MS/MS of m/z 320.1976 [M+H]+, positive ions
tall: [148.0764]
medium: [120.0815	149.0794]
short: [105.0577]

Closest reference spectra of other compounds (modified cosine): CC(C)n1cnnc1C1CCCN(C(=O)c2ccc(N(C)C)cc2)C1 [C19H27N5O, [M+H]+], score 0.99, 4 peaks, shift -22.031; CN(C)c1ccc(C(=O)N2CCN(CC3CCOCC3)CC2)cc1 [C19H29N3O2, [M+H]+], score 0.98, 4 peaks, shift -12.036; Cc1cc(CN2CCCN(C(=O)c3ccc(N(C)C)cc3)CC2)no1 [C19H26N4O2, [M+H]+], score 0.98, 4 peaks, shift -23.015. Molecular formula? C17H25N3O3. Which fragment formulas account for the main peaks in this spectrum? 148.0764 C9H10NO+, 120.0815 C8H10N+. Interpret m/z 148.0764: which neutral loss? C8H16N2O2. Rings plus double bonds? 7. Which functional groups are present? amide, lactam, methoxy, aniline nitrogen, benzene ring. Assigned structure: c1cc(N(C)C)ccc1C(=O)N1CCCN(CCOC)C(=O)C1. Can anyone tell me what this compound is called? 4-[4-(dimethylamino)benzoyl]-1-(2-methoxyethyl)-1,4-diazepan-2-one. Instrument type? Bruker timsTOF Pro 2. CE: 40 eV. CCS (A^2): 175.2.
